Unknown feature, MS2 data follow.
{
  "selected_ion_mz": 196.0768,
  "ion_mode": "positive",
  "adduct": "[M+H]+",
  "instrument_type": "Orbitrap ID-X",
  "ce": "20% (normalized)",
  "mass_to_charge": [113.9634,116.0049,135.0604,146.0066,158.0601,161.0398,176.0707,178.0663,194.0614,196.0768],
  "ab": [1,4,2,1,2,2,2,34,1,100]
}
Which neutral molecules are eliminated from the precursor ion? H2O (water) to 178.0663. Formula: C10H10FNO2. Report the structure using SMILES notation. O=C(O)c1ccc(F)c2c1CNCC2.
